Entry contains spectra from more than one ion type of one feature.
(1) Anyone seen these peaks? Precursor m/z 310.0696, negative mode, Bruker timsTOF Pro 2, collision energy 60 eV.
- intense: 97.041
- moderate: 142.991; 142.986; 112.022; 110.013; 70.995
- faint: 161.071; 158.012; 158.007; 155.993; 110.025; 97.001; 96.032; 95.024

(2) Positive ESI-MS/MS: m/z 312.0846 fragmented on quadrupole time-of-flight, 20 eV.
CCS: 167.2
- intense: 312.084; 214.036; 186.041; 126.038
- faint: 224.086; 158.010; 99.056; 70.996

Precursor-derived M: 311.0769 from 310.0696 as [M-H]-; 311.0773 from 312.0846 as [M+H]+.
1. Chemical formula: C13H17N3O2S2
2. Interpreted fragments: from the [M+H]+ precursor, 214.036 C9H12NOS2+; 186.041 C8H12NS2+; 126.038 C6H8NS+
3. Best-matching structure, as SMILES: CCc1nc(CSC(C)C(=O)Nc2cc(C)no2)cs1
